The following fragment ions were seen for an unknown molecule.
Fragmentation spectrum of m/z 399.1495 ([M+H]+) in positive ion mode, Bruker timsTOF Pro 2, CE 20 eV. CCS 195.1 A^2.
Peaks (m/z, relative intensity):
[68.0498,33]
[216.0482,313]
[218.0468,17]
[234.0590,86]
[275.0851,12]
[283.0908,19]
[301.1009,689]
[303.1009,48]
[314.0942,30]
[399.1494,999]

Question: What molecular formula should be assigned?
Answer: C20H22N4O3S
Question: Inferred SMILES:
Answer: CCc1nnc(C2CC(O)CN2C(=O)c2csc(Cc3ccc(C)cc3)n2)o1
Question: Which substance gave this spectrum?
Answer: (3R,5R)-5-(5-ethyl-1,3,4-oxadiazol-2-yl)-1-{2-[(4-methylphenyl)methyl]-1,3-thiazole-4-carbonyl}pyrrolidin-3-ol
